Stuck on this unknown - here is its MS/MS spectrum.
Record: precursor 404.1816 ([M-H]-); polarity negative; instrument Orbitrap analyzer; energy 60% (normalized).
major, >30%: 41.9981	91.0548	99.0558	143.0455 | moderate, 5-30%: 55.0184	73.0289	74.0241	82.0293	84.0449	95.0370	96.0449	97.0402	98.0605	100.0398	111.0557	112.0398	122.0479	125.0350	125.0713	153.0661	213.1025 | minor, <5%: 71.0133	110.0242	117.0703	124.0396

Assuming [M-H]-, subtracting the adduct gives 404.1816 + 1.0073 = 405.1889 Da for the neutral.
Elemental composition C20H27N3O6 (-2.7 ppm, RDBE 9), picked from 49 formulas within 5 ppm.
Main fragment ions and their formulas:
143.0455 C5H7N2O3-, loss of C15H19NO3
99.0558 C4H7N2O-, loss of C16H19NO5
97.0402 C4H5N2O-, loss of C16H21NO5
91.0548 C7H7-, loss of C13H19N3O6
41.9981 CNO-, loss of C19H26N2O5; cyanate
Proposed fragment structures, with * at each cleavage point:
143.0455 *N1C(=O)N(C)CC1C(=O)O
99.0558 *C1CN(C)C(=O)N1*
97.0402 *C1CN(C)C(=O)N1*
91.0548 *Cc1ccccc1
Hit: imidapril, C20H27N3O6, CCOC(=O)C(CCc1ccccc1)NC(C)C(=O)N1C(=O)N(C)CC1C(=O)O
